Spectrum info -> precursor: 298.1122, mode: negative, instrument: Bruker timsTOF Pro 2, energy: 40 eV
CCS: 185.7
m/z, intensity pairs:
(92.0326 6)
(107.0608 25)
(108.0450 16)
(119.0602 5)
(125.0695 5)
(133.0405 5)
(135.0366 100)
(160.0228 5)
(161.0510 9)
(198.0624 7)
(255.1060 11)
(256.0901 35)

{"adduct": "[M-H]-", "formula": "C15H14FN5O", "name": "2-[3-(2-amino-6-hydroxypyrimidin-4-yl)pyrrolidin-1-yl]-5-fluorobenzonitrile", "smiles": "N#Cc1cc(F)ccc1N1CCC(c2cc(O)nc(N)n2)C1"}
